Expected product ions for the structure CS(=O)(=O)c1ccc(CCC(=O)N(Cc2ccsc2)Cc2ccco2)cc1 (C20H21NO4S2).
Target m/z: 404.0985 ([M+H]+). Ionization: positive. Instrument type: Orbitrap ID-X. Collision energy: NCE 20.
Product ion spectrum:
81.0334 / 100 [C5H5O+]; 126.0371 / 73 [C6H8NS+]; 97.0106 / 36 [C5H5S+]; 336.0721 / 31 [C16H18NO3S2+]; 177.0369 / 31 [C10H9OS+]; 110.0600 / 6 [C6H8NO+]; 149.0419 / 2
